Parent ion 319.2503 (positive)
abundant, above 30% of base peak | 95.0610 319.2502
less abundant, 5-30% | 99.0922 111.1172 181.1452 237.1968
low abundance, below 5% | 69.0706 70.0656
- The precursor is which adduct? [M+H]+
- Possible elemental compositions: C18H30N4O (+3.3 ppm), C18H38S2 (+4.8 ppm), C11H27FN10 (+8.2 ppm); 8 CHNOPSFCl formulas within 10 ppm
- Which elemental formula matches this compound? C18H30N4O
- What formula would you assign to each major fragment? 237.1968 C14H25N2O+, 181.1452 C9H17N4+, 111.1172 C8H15+, 99.0922 C5H11N2+, 95.0610 C5H7N2+
- Lost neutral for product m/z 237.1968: C4H6N2
- Proposed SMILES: CCC1CCC(C(=O)N2CCN(Cc3nccn3C)CC2)CC1
- Instrument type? Bruker timsTOF Pro 2
- Which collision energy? 20/40/60 eV combined
- CCS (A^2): 182.8
